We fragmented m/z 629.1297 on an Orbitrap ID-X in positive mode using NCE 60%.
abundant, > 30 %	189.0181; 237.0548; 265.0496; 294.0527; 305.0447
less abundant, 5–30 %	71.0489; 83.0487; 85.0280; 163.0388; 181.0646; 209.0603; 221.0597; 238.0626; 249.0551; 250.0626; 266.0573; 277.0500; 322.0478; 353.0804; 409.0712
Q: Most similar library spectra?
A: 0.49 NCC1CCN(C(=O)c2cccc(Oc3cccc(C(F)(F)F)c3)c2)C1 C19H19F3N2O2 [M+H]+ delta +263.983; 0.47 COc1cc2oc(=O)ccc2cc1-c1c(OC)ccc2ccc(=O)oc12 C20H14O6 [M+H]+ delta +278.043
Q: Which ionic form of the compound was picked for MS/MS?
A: [M+H]+
Q: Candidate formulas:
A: C33H24O13 (+1.2 ppm), C17H33ClN6O13S2 (-1.8 ppm), C20H27Cl2F5N6O7 (-2.3 ppm), C27H25N4O12P (+2.8 ppm), C22H17F5N10O7 (+3.6 ppm); 593 CHNOPSFCl formulas within 5 ppm
Q: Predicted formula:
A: C33H24O13
Q: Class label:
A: Coumarin glycosides
Q: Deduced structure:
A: CC1OC(Oc2ccc3ccc(=O)oc3c2-c2c(O)ccc3cc(Oc4ccc5ccc(=O)oc5c4)c(=O)oc23)C(O)C(O)C1O
Q: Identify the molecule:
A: Edgeworoside A
Q: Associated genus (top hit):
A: Edgeworthia
